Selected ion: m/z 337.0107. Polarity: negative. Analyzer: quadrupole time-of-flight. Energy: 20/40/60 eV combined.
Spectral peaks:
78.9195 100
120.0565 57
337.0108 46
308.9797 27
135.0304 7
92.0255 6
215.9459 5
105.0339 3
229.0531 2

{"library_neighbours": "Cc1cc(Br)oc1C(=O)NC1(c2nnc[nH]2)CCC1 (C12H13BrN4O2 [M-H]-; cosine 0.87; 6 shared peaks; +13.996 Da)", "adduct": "[M-H]-", "formula": "C13H12BrFN4O", "fragments": "308.9797 C11H7BrFN4O-, 135.0304 C5H3N4O-, 120.0565 C6H6N3-, 105.0339 C7H5O-, 92.0255 C4H2N3-, 78.9195 Br-", "name": "2-bromo-4-fluoro-N-[1-(4H-1,2,4-triazol-3-yl)cyclobutyl]benzamide", "smiles": "O=C(NC1(c2nnc[nH]2)CCC1)c1ccc(F)cc1Br"}
